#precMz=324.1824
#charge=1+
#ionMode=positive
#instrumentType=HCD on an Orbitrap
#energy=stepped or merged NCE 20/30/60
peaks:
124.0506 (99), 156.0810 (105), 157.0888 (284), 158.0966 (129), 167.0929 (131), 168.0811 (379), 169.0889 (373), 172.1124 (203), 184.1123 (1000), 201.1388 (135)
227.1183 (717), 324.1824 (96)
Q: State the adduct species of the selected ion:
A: [M+H]+
Q: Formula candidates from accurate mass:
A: C15H30FNOS2 (-0.5 ppm), C18H21N5O (+1.6 ppm), C15H22FN5O2 (-1.9 ppm), C14H26FNO6 (+2.2 ppm), C14H29NO5S (-4.7 ppm); 11 CHNOPSFCl formulas within 5 ppm
Q: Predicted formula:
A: C18H21N5O
Q: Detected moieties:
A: urea; benzene ring; piperidine; pyrazole
Q: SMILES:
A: CC1=Nc2ccccc2C12CCN(C(=O)Nc1cnn(C)c1)CC2
